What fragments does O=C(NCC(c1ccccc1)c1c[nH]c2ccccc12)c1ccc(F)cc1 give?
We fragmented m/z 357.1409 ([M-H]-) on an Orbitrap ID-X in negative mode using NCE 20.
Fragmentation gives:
strong (>30%): 138.0349 357.1385
medium (5-30%): 132.0443 205.0881 206.0958 220.0751
